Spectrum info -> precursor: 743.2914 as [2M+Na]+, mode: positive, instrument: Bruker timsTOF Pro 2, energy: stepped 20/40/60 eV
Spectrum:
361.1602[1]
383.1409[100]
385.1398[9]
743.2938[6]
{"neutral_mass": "360.1508", "formula": "C19H24N2O3S", "precursor_ion": "C38H48N4NaO6S2+"}
